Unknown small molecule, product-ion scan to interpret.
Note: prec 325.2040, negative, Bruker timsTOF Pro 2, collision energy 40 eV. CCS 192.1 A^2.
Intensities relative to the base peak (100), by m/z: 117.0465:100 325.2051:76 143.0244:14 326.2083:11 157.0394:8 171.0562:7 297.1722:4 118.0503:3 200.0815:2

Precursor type [M-H]-; M(neutral) = 325.2040 + 1.0073 = 326.2113 Da.
Filtering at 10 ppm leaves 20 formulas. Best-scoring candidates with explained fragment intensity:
C16H27FN4O2 -1.6 ppm, 72%
C19H26N4O +1.9 ppm, 90%
C9H24F2N10O +3.1 ppm, 75%
C12H23FN10 +6.6 ppm, 90%
Fragment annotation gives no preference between C19H26N4O and C12H23FN10; C19H26N4O is the formula (+1.9 ppm, RDBE 9).
The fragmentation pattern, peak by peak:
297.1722 C17H21N4O-, loss of ethylene (C2H4)
171.0562 C10H7N2O-, loss of C9H18N2
157.0394 C9H5N2O-, loss of C10H20N2
143.0244 C8H3N2O-, loss of C11H22N2
117.0465 C7H5N2-, loss of C12H20N2O
Candidate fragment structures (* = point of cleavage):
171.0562 *CCC(=O)Nc1cccc(C#N)c1
157.0394 *CC(=O)Nc1cccc(C#N)c1
143.0244 *C(=O)Nc1cccc(C#N)c1
117.0465 *Nc1cccc(C#N)c1
Annotation: N#Cc1cccc(NC(=O)CCN2CCC(N3CCCC3)CC2)c1, C19H26N4O
